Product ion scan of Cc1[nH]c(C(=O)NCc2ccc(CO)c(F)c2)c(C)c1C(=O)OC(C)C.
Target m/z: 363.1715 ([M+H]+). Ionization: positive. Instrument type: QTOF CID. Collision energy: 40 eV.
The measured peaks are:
[111.0613,999],[166.0507,982],[109.0455,424]
[139.0562,405],[91.0547,247],[140.0678,158]
[96.0814,147],[208.0973,126],[122.0609,98]
[95.0299,70],[260.1079,57],[123.0611,49]
Collision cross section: 195.0
